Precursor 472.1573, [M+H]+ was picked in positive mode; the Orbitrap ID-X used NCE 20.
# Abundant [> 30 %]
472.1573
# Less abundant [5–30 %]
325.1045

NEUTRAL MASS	471.1502
FORMULA	C20H21N7O7
FRAGMENTS	325.1045 C15H13N6O3+
SMILES	Nc1nc(=O)c2c([nH]1)NCC1CN(c3ccc(C(=O)NC(CCC(=O)O)C(=O)O)cc3)C(=O)N21
